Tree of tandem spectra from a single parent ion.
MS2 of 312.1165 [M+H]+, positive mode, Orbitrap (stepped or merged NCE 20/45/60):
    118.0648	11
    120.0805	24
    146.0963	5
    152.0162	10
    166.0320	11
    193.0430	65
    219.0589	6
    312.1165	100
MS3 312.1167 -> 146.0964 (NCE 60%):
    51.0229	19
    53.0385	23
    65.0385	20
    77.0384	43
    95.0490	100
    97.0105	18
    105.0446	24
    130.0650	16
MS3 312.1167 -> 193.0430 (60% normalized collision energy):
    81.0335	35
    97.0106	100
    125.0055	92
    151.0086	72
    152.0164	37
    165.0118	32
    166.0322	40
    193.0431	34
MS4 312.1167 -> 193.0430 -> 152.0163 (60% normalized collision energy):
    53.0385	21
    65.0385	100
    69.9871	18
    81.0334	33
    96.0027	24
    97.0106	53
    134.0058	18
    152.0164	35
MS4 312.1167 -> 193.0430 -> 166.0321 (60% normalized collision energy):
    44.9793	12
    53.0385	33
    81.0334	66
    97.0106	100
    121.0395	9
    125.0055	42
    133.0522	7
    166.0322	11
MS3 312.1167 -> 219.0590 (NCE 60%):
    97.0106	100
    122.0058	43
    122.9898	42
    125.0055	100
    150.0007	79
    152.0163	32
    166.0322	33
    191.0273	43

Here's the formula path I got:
C17H18N3OS+ -(C7H6N2OS)-> C10H12N+
C17H18N3OS+ -(C8H9N)-> C9H9N2OS+ -(C2H3N)-> C7H6NOS+
C17H18N3OS+ -(C8H9N)-> C9H9N2OS+ -(CHN)-> C8H8NOS+
C17H18N3OS+ -(C6H7N)-> C11H11N2OS+
- Molecular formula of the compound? C17H17N3OS
- Propose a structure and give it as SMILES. Oc1ccc2nc(N3CCN(c4ccccc4)CC3)sc2c1
